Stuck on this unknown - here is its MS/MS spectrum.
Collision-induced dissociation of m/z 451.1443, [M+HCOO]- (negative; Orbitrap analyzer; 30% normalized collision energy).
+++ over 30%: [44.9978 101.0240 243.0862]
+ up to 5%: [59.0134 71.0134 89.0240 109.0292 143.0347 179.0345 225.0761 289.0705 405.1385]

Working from [M+HCOO]-: M = 451.1443 - 44.9982 = 406.1461 Da.
79 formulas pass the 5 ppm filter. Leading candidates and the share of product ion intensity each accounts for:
C16H21F3N4O5 -0.8 ppm, 99%
C13H24FN8O2PS -0.9 ppm, 99%
C17H25F2N2O5P -2.0 ppm, 99%
C18H25ClF2N2O4 -2.4 ppm, 99%
C17H26O11 -3.5 ppm, 99%
Candidate C17H26O11 preferred (-3.5 ppm, RDBE 5); candidates such as C16H21F3N4O5 achieve the same coverage only with more heteroatom kinds.
Peak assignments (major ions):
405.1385 C17H25O11-, loss of formic acid from the adduct (CH2O2)
243.0862 C11H15O6-, loss of C7H12O7
225.0761 C11H13O5-, loss of C7H14O8
101.0240 C4H5O3-, loss of C14H22O10
44.9978 CHO2-, loss of C17H26O11
Putative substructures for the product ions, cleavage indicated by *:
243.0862 *OC1OC=C(C(=O)OC)C2C(O)CC(C)(O)C12
225.0761 *C1OC=C(C(=O)OC)C2C(O)CC(C)(O)C12
101.0240 *OC=C(*)C(=O)OC
Top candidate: Shanzhiside methyl ester, C17H26O11, SMILES CC1(O)CC(O)C2C(C(=O)OC)=COC(OC3OC(CO)C(O)C(O)C3O)C21
Which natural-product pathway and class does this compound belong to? Terpenoids / Monoterpenoids
Has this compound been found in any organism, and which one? Barleria lupulina, Lamium amplexicaule, Phlomoides rotata, among others
